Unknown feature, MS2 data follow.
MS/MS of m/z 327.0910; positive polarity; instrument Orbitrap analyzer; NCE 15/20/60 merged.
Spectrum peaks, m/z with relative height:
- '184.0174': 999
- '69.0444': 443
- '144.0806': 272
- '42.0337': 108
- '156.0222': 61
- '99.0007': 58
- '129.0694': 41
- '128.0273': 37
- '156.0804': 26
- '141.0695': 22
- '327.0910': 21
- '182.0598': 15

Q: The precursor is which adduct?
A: [M+H]+
Q: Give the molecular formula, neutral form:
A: C16H14N4O2S
Q: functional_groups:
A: amide, thioether, benzene ring
Q: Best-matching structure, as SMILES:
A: Cc1n[nH]c(SCC(=O)Nc2ccc3ccccc3c2)nc1=O
